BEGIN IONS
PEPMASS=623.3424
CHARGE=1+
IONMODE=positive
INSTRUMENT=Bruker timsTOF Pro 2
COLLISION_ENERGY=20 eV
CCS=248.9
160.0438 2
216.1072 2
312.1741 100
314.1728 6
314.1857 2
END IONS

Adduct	[2M+H]+
Neutral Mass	311.1667
Formula	C15H25N3O2S
Groups	amide, thioether, morpholine, pyrazole
Smiles	C1COCC(c2c(C)n[nH]c2C)N1C(=O)CSC(C)(C)C
